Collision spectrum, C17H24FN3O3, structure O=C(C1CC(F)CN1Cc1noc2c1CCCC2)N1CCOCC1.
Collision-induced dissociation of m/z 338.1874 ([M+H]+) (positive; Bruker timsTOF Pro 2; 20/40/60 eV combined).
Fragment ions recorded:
#ProductMz, Abund, Annotation
77.0396, 2, 
79.0553, 4, 
80.0505, 11, 
81.0483, 2, 
81.0709, 3, 
100.0764, 7, C5H10NO+
108.0816, 2, 
119.0618, 3, 
136.0766, 6, 
158.0969, 5, 
175.1240, 4, C8H16FN2O+
185.1083, 9, C9H14FN2O+
203.1190, 35, C9H16FN2O2+
215.1200, 3, C10H16FN2O2+
223.1253, 100, C12H16FN2O+
338.1887, 57, C17H25FN3O3+
